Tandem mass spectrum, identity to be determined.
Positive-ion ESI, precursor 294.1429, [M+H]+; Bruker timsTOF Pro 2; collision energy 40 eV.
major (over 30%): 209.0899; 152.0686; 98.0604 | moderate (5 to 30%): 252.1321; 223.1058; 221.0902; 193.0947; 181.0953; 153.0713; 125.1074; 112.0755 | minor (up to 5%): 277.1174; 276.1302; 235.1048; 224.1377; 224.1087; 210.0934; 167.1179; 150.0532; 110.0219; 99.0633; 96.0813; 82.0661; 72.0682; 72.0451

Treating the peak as [M+H]+ leaves a neutral of 294.1429 - 1.0073 = 293.1356 Da.
Formula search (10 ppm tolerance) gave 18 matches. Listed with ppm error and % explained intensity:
C12H18F3N3O2 +1.7 ppm, 98%
C10H15N9O2 +2.6 ppm, 96%
C10H23N5OS2 +4.2 ppm, 96%
C12H18F3N3O2 or C10H15N9O2? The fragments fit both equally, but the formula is C12H18F3N3O2 (+1.7 ppm, RDBE 4).
Major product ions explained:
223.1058 C9H14F3N2O+, loss of C3H5NO
209.0899 C8H12F3N2O+, loss of C4H7NO
181.0953 C7H12F3N2+, loss of C5H7NO2
152.0686 C6H9F3N+, loss of C6H10N2O2
98.0604 C5H8NO+, loss of C7H11F3N2O
Our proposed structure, O=C1CCN(C2CCCN(CC(F)(F)F)C2=O)CCN1, matches the formula C12H18F3N3O2.
